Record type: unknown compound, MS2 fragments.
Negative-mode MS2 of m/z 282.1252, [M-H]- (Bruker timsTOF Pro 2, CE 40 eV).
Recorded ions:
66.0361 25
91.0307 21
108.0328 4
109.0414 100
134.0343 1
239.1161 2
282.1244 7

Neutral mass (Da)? 283.1321. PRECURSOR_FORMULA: C16H16N3O2-. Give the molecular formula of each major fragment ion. 109.0414 C5H5N2O-; 91.0307 C5H3N2-; 66.0361 C4H4N-. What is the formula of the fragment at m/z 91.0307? C5H3N2-. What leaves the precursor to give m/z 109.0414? C11H11NO. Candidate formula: C16H17N3O2. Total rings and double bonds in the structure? 10. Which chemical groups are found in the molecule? amide; benzene ring. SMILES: NC(=O)c1cc(C(=O)NC2CCCc3ccccc32)c[nH]1.
